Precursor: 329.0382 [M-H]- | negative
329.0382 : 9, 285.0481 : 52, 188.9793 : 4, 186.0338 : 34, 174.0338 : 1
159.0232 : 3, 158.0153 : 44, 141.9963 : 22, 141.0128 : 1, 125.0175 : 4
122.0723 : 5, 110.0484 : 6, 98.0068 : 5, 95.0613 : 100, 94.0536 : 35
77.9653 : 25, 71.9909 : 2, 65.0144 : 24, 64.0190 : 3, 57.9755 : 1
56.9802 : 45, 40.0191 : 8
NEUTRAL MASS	330.0456
FORMULA	C11H14N4O4S2
NEUTRAL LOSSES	CO2 (carbon dioxide) to 285.0481
SMILES	Cc1n[nH]c(C)c1S(=O)(=O)NCCc1nc(C(=O)O)cs1
INSTRUMENT	Orbitrap ID-X, MSn scans merged into one pseudo-MS2
COLLISION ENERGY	stepped or merged NCE 20/30/40/60
